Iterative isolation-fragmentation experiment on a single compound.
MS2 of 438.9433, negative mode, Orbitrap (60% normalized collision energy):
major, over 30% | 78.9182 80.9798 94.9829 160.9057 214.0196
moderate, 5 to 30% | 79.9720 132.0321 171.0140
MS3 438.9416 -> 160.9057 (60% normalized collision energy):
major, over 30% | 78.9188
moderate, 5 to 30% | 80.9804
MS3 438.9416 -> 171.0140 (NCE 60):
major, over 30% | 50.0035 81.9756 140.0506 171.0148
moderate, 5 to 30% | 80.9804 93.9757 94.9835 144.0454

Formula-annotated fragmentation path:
C16H12BrN2O4S2- -(C12H10N2O4S)-> C4H2BrS-
{"adduct": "[M-H]-", "formula": "C16H13BrN2O4S2", "smiles": "O=C(NCc1ccco1)c1ccccc1NS(=O)(=O)c1ccc(Br)s1", "name": "2-[(5-bromo-2-thiophenyl)sulfonylamino]-N-(2-furanylmethyl)benzamide"}
